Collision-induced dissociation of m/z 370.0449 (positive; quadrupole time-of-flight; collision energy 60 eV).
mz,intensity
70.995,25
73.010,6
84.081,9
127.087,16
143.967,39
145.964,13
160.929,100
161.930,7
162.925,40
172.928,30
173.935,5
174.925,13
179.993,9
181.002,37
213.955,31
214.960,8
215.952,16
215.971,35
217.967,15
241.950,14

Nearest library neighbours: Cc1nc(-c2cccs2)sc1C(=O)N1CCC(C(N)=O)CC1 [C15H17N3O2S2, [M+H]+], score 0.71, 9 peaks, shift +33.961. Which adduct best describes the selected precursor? [M+H]+. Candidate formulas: C15H16ClN3O2S2 (+1.0 ppm), C10H10F3N5O5S (+5.8 ppm), C13H15ClF3N3S2 (+7.6 ppm); 160 CHNOPSFCl formulas within 10 ppm. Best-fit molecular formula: C15H16ClN3O2S2. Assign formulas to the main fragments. 215.971 C8H7ClNS2+, 213.955 C8H5ClNS2+, 127.087 C6H11N2O+. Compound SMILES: Cc1nc(-c2ccc(Cl)s2)sc1C(=O)N1CCNC(=O)C1(C)C. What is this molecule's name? 4-[2-(5-chlorothiophen-2-yl)-4-methyl-1,3-thiazole-5-carbonyl]-3,3-dimethylpiperazin-2-one.
